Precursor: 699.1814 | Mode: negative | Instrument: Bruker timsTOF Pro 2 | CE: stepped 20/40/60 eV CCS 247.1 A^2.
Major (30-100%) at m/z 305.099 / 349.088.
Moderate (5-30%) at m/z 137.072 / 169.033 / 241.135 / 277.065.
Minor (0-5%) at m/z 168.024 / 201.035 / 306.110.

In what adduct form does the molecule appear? [2M-H]-
Provide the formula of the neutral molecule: C16H18N2O5S
What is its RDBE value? 9
Resolved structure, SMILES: CCn1cccc(NS(=O)(=O)c2cc(C)c(C)c(C(=O)O)c2)c1=O
